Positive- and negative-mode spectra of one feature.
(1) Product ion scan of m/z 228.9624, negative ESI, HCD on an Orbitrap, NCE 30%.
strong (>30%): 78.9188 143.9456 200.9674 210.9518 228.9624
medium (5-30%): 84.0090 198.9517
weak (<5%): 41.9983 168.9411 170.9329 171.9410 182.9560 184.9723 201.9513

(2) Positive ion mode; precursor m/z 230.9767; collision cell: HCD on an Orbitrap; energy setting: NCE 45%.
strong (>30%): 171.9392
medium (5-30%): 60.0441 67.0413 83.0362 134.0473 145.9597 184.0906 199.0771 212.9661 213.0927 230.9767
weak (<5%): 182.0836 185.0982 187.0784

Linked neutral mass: 229.9697 from 228.9624 as [M-H]-, 229.9694 from 230.9767 as [M+H]+
FORMULA	C7H7BrN2O2
FRAGMENTS	from the [M+H]+ precursor, 212.9661 C7H6BrN2O+; 171.9392 C5H3BrNO+; 145.9597 C4H5BrN+; 134.0473 C7H6N2O+; 60.0441 C2H6NO+
CLASS	Carboxylic acids and derivatives
SMILES	O=C1NCC(O)n2cc(Br)cc21
NAME	Mukanadin C
